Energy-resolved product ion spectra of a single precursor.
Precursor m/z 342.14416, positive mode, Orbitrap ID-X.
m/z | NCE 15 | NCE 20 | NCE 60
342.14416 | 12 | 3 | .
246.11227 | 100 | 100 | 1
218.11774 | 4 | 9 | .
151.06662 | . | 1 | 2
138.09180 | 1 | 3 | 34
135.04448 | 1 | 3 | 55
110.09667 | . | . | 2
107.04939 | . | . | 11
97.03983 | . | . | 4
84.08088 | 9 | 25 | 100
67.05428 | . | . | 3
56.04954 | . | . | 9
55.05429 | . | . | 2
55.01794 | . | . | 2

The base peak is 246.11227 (C14H16NO3+) when the collision energy is low and 84.08088 (C5H10N+) when it is high.
ADDUCT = [M+H]+
FORMULA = C18H19N3O4
SMILES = O=C(C1COc2ccccc2O1)N1CCCC(Oc2cnccn2)C1
